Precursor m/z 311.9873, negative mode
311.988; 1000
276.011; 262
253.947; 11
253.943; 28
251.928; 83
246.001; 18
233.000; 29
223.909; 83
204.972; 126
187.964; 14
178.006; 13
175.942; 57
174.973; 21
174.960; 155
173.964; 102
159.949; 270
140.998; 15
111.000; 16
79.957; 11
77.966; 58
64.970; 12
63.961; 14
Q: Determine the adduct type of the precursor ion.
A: [M-H]-
Q: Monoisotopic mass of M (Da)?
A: 312.9942
Q: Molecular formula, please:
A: C10H13Cl2NO4S
Q: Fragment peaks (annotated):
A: 276.011 C10H11ClNO4S-, 223.909 C6H2Cl2O3S-, 204.972 C7H6ClO3S-
Q: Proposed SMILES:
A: COc1c(S(=O)(=O)NCC(C)O)ccc(Cl)c1Cl
Q: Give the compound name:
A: 3,4-dichloro-N-(2-hydroxypropyl)-2-methoxybenzene-1-sulfonamide
Q: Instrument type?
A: Bruker timsTOF Pro 2
Q: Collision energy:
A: 20/40/60 eV combined
Q: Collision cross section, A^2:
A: 164.2
